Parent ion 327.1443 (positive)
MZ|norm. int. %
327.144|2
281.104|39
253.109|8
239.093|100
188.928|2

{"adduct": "[M+H]+", "formula": "C17H18N4O3", "fragments": "281.104 C15H13N4O2+; 253.109 C14H13N4O+; 239.093 C13H11N4O+", "smiles": "CCOC(=O)CCc1c(C)nc2nc(-c3ccccc3)[nH]n2c1=O", "instrument": "Orbitrap ID-X", "collision_energy": "NCE 30%"}
